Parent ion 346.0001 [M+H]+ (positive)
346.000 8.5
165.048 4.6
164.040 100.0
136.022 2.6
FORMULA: C15H12BrN3S
FRAGMENTS: 165.048 C8H9N2S+, 164.040 C8H8N2S+
SMILES: Cn1c(=NN=Cc2ccc(Br)cc2)sc2ccccc21
INSTRUMENT: Orbitrap ID-X
COLLISION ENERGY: NCE 30
